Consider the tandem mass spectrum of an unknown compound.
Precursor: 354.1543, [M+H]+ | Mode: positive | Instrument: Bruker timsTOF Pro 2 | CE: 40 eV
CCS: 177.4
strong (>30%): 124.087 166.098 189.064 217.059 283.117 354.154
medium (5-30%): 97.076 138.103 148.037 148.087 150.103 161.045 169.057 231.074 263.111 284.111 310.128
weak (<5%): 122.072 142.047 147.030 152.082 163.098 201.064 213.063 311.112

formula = C16H18F3N5O
smiles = CN(C)c1nccc(C2CN(c3ccnc(C(F)(F)F)c3)CCO2)n1
